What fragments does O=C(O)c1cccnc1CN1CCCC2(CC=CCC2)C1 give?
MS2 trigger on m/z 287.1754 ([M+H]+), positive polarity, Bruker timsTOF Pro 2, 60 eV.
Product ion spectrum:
strong (>30%): 91.055 [C7H7+]
medium (5-30%): 80.050 [C5H6N+] 77.039 [C6H5+] 79.055 [C6H7+] 110.097 [C7H12N+] 108.045 [C6H6NO+] 94.066 [C6H8N+] 96.081 [C6H10N+]
